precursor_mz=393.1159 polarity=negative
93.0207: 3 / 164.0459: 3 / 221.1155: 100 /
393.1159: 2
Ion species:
[M-H]-
Molecular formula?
C16H19FN6O3S
Identify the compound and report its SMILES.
CC(C)(C)C(NS(=O)(=O)Cc1ccc(F)cc1)c1nc(-c2nnc[nH]2)no1
MS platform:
Bruker timsTOF Pro 2
Collision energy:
20 eV
Collision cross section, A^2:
188.4
